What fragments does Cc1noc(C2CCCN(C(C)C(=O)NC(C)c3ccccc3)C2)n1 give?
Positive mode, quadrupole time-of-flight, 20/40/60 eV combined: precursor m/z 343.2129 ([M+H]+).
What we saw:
strong (>30%): 343.213 [C19H27N4O2+] 194.129 [C10H16N3O+]
medium (5-30%): 239.151 [C11H19N4O2+] 138.092 [C8H12NO+] 110.097 [C7H12N+] 105.071 [C8H9+]
weak (<5%): 82.066 [C5H8N+]
